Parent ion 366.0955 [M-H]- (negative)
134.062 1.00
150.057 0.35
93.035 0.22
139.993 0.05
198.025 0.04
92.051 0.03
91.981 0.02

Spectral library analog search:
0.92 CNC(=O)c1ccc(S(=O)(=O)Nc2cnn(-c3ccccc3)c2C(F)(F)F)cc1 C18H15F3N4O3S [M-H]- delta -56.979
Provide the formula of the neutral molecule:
C16H21N3O3S2
Give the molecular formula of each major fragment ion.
134.062 C8H8NO-, 92.051 C6H6N-
Anyone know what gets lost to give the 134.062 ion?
C8H12N2O2S2
Predicted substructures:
amide, tertiary amine, sulfonamide, benzene ring, thiophene
Identify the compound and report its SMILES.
CNC(=O)c1ccc(S(=O)(=O)NCC(c2cccs2)N(C)C)cc1
Identify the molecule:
4-{[2-(dimethylamino)-2-(thiophen-2-yl)ethyl]sulfamoyl}-N-methylbenzamide
MS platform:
Bruker timsTOF Pro 2
Which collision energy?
60 eV
Collision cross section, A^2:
191.6
